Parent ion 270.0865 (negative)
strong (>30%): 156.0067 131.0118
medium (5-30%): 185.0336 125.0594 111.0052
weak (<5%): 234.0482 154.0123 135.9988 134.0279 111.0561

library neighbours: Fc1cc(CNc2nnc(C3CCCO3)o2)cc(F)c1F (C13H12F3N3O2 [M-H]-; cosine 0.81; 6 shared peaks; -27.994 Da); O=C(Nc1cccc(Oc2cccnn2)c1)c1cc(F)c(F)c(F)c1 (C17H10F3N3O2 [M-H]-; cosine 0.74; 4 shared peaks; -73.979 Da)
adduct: [M-H]-
neutral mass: 271.0932
formula: C12H12F3N3O
precursor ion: C12H11F3N3O-
fragments: 131.0118 C6H2F3-; 111.0052 C6HF2-
smiles: CC(C)c1nnc(NCc2cc(F)c(F)c(F)c2)o1
instrument: Bruker timsTOF Pro 2
collision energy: 40 eV
ccs: 161.1
